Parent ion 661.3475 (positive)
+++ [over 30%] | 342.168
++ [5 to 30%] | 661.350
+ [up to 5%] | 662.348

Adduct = [2M+Na]+
Neutral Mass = 319.1784
Formula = C18H25NO4
Precursor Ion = C36H50N2NaO8+
Instrument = Bruker timsTOF Pro 2
Collision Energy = 20 eV
Ccs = 273.1
